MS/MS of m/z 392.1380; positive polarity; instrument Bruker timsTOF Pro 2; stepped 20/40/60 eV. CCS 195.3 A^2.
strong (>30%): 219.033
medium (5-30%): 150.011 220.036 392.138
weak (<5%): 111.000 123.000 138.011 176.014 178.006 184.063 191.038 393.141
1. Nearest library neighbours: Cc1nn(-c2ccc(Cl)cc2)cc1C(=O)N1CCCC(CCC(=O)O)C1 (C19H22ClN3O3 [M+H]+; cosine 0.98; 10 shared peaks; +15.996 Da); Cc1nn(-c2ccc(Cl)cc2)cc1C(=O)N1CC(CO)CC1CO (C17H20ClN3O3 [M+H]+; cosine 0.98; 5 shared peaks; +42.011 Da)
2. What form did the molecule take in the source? [M+H]+
3. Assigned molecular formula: C19H22ClN3O4
4. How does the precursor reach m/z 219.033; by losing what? C8H15NO3
5. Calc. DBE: 10
6. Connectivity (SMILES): Cc1nn(-c2ccc(Cl)cc2)cc1C(=O)N(CCC(=O)O)C1CCOCC1
